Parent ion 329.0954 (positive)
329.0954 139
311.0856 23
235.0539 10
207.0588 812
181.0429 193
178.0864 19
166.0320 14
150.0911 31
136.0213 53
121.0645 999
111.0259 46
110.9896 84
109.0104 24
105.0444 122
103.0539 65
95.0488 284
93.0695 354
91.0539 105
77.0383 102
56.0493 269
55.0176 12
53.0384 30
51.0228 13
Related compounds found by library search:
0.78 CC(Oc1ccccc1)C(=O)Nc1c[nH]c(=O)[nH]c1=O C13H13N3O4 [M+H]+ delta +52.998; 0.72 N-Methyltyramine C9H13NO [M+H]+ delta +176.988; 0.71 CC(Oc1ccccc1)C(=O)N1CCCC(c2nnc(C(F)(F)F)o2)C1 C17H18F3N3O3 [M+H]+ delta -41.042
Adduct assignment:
[M+H]+
What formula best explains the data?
C17H16N2O3S
Assigned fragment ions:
207.0588 C10H11N2OS+, 121.0645 C8H9O+, 95.0488 C6H7O+, 93.0695 C7H9+, 56.0493 C3H6N+
Hallmark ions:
77.0383 = phenyl
Functional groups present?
amide; benzene ring; thiophene
Resolved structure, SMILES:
CC(Oc1ccccc1)C(=O)NCc1cc(-c2cccs2)on1
Instrument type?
Orbitrap ID-X
Collision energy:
stepped or merged NCE 20/30/60
